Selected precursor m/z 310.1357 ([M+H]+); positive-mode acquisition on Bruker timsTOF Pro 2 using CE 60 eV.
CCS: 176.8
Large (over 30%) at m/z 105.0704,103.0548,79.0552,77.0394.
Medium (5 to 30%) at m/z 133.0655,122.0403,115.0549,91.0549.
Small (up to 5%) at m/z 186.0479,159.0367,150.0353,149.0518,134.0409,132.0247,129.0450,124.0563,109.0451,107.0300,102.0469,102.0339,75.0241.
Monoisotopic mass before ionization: 309.1277. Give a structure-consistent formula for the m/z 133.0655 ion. C9H9O+. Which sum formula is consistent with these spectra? C18H16FN3O. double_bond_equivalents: 12. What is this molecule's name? 2-ethyl-N-[3-(2-fluorophenyl)-1H-pyrazol-4-yl]benzamide. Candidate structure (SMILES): CCc1ccccc1C(=O)Nc1c[nH]nc1-c1ccccc1F.
